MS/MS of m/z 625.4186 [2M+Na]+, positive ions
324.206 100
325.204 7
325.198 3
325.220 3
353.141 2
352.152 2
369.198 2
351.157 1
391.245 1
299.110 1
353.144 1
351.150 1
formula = C18H27N3O
instrument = Bruker timsTOF Pro 2
collision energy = 20 eV
ccs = 245.6
